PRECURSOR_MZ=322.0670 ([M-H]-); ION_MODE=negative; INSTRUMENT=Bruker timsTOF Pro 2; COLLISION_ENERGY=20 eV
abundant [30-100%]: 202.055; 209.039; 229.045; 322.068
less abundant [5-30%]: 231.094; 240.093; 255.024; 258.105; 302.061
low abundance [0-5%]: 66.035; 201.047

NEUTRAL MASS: 323.0740
PRECURSOR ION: C14H13FN3O3S-
FRAGMENTS: 302.061 C14H12N3O3S-; 255.024 C10H8FN2O3S-; 229.045 C9H10FN2O2S-; 209.039 C9H9N2O2S-; 201.047 C11H6FN2O-; 66.035 C4H4N-
NEUTRAL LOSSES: FH (hydrogen fluoride) to 302.061
FORMULA: C14H14FN3O3S
RDBE: 9
GROUPS: amide; sulfonamide; benzene ring; aryl fluoride
SMILES: O=C(Nc1ccc(F)c(S(=O)(=O)NC2CC2)c1)c1ccc[nH]1
